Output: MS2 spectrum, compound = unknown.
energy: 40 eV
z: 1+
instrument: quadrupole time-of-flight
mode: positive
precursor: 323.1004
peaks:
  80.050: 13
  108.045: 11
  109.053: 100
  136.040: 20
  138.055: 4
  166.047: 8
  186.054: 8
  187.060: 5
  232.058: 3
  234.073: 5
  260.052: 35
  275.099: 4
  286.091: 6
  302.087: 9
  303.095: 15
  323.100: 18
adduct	[M+H]+
fragments	303.095 C16H13F2N2O2+, 302.087 C16H12F2N2O2+, 260.052 C14H8F2NO2+, 136.040 C7H6NO2+, 80.050 C5H6N+
neutral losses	FH (hydrogen fluoride) to 303.095
formula	C16H13F3N2O2
rdbe	10
groups	amide; benzene ring; pyridine; trifluoromethyl
smiles	Cn1ccc(C(=O)N2CCc3c2cccc3C(F)(F)F)cc1=O
